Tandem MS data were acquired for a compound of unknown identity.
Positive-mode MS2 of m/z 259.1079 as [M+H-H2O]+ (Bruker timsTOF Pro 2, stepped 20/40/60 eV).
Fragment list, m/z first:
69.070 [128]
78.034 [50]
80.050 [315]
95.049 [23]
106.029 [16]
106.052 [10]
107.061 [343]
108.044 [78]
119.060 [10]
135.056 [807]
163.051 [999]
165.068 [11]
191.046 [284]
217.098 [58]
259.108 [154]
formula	C14H16N2O4
smiles	C=CC(C)(O)CC(=O)Nc1ccc2c(c1)OCC(=O)N2
